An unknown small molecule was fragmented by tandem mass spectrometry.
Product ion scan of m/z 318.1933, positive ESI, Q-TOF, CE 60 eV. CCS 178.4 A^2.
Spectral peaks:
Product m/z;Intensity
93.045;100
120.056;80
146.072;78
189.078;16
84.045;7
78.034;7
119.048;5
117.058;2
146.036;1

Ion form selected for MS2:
[M+H]+
Which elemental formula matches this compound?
C16H23N5O2
Structure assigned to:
5-ethyl-2-methyl-N-(1-{[1,2,4]triazolo[4,3-a]pyridin-3-yl}ethyl)morpholine-4-carboxamide
What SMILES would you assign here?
n1nc2ccccn2c1C(C)NC(=O)N1CC(C)OCC1CC
